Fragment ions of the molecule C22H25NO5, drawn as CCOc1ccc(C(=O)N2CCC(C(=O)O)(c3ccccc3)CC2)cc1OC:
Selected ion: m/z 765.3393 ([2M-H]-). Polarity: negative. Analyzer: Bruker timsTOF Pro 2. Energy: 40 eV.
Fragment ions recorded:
294.114, 18%; 322.147, 8%; 322.164, 3%; 338.178, 100%
CCS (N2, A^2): 289.5
